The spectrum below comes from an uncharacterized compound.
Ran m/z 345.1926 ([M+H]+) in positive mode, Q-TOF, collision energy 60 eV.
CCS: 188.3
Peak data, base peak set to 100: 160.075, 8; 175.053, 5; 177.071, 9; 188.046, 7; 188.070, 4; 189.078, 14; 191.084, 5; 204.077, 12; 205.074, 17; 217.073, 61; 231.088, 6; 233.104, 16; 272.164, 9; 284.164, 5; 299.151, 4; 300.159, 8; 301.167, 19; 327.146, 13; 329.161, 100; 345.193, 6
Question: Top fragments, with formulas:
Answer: 329.161 C17H21N4O3+; 301.167 C16H21N4O2+; 217.073 C10H9N4O2+
Question: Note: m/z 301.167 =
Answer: C16H21N4O2+
Question: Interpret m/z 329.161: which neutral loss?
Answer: CH4
Question: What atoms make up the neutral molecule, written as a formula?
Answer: C18H24N4O3
Question: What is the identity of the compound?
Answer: 3-(4-amino-6,7-dimethoxyquinazolin-2-yl)-3-azabicyclo[3.3.1]nonan-9-ol
Question: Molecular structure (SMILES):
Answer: COc1cc2nc(N3CC4CCCC(C3)C4O)nc(N)c2cc1OC
